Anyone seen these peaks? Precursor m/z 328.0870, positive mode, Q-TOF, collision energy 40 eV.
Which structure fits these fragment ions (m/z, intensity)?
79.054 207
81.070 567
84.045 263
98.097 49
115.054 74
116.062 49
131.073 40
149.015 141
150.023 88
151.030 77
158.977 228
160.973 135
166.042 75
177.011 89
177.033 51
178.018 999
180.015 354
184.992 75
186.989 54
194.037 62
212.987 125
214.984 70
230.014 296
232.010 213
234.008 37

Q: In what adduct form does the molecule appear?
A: [M+H]+
Q: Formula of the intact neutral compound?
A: C16H19Cl2NO2
Q: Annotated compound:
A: 2-(2,4-dichlorophenyl)-N-(4-hydroxycyclohexyl)cyclopropane-1-carboxamide
Q: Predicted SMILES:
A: O=C(NC1CCC(O)CC1)C1CC1c1ccc(Cl)cc1Cl
